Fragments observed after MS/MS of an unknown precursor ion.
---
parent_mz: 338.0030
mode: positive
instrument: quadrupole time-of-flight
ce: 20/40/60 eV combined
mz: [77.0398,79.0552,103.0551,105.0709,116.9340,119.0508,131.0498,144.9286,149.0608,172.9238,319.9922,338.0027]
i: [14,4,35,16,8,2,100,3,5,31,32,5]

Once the [M+H]+ adduct is accounted for, M = 338.0030 - 1.0073 = 336.9957 Da.
Allowing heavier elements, C14H12BrNO4 fits at +2.2 ppm (RDBE 9).
Reading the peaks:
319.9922 C14H11BrNO3+, loss of water (H2O)
172.9238 C5H2BrO2+, loss of C9H11NO2
131.0498 C9H7O+, loss of C5H6BrNO3
116.9340 C3H2Br+, loss of C11H11NO4
105.0709 C8H9+, loss of C6H4BrNO4
103.0551 C8H7+, loss of C6H6BrNO4
77.0398 C6H5+, loss of C8H8BrNO4; phenyl
Cleavage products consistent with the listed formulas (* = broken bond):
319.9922 *C(=O)c1ccc(CCNC(=O)c2coc(Br)c2)cc1
172.9238 *C(=O)c1coc(Br)c1
131.0498 *CCc1ccc(C(*)=O)cc1
105.0709 *CCc1ccc(*)cc1
Identity: 4-{2-[(5-bromofuran-3-yl)formamido]ethyl}benzoic acid, C14H12BrNO4, structure O=C(O)c1ccc(CCNC(=O)c2coc(Br)c2)cc1.
